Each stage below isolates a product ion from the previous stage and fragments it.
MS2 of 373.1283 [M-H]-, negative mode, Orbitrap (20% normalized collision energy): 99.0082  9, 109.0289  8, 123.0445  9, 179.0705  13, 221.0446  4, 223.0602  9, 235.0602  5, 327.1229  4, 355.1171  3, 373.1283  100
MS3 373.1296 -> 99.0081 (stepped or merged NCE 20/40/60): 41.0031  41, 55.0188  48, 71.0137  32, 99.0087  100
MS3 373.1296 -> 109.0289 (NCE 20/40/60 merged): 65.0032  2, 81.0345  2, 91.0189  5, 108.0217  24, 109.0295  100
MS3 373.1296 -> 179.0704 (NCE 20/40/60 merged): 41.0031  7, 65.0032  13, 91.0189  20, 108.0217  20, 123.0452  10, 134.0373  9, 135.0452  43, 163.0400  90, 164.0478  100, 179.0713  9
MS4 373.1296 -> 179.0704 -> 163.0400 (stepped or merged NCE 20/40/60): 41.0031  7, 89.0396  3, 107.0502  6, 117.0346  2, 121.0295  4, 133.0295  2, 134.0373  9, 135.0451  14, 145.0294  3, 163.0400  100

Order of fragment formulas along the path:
C20H21O7- -(C16H18O4)-> C4H3O3-
C20H21O7- -(C14H16O5)-> C6H5O2-
C20H21O7- -(C10H10O4)-> C10H11O3- -(CH4)-> C9H7O3-
1. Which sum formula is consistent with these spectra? C20H22O7
2. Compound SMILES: COc1cc(CC2COC(=O)C2(O)Cc2ccc(O)c(OC)c2)ccc1O
